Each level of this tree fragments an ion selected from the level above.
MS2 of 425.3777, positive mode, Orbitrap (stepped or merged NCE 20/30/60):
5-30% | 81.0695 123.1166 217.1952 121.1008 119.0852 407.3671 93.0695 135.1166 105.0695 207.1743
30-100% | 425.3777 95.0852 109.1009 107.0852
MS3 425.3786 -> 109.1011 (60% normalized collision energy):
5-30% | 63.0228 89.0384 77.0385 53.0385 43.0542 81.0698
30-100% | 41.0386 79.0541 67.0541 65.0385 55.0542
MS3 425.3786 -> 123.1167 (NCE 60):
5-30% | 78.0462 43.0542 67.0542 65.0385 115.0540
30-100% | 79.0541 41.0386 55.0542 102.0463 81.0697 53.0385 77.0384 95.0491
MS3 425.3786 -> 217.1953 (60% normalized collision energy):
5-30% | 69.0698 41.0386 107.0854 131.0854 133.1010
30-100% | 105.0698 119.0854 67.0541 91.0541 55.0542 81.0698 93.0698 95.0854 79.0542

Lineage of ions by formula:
C30H49O+ -(C22H36O)-> C8H13+
C30H49O+ -(C21H34O)-> C9H15+
C30H49O+ -(C14H24O)-> C16H25+
adduct	[M+H-2H2O]+
formula	C30H52O3
class	Triterpenoids
smiles	CC(C)=CCCC(C)(O)C1CCC2(C)C1C(O)CC1C3(C)CCC(O)C(C)(C)C3CCC12C
name	Protopanaxadiol
